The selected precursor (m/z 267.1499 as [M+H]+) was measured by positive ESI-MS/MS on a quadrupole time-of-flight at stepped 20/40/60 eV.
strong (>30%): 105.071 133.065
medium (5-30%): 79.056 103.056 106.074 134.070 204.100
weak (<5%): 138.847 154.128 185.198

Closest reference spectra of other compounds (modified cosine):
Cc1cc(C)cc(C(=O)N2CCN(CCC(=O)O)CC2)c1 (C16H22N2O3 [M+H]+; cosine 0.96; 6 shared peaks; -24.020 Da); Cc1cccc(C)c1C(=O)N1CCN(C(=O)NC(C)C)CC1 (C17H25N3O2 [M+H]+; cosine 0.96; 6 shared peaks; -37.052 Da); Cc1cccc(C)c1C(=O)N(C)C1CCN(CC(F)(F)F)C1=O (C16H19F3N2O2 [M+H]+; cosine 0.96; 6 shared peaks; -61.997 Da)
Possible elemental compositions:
C14H19FN2O2 (-1.6 ppm), C17H18N2O (+2.7 ppm), C7H19FN8S (-4.2 ppm), C13H24ClFO2 (-8.5 ppm); 14 CHNOPSFCl formulas within 10 ppm
Which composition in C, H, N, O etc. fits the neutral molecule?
C14H19FN2O2
Connectivity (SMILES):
Cc1cccc(C(=O)NC(C)C(=O)NCCF)c1C
